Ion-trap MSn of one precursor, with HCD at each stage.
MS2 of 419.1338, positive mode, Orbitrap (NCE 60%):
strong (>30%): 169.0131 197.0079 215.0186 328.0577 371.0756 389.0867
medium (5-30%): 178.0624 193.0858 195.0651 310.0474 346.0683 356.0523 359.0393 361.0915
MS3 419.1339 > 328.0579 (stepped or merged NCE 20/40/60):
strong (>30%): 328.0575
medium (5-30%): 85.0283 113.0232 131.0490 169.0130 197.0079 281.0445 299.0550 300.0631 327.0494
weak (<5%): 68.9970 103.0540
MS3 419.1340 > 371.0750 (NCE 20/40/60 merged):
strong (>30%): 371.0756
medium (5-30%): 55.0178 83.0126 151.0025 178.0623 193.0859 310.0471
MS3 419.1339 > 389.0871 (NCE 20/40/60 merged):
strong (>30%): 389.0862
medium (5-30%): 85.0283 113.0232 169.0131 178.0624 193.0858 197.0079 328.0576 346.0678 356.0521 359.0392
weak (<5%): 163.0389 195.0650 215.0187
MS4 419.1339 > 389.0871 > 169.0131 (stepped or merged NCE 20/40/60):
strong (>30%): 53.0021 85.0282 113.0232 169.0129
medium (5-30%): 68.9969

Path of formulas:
C21H23O9+ -(C2H8O)-> C19H15O8+
C21H23O9+ -(C2H6)-> C19H17O9+
1. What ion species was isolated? [M+H]+
2. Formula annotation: C21H22O9
3. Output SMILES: COc1cc(-c2cc(=O)c3c(O)c(OC)c(OC)c(OC)c3o2)cc(OC)c1OC
4. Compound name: Gardenin A
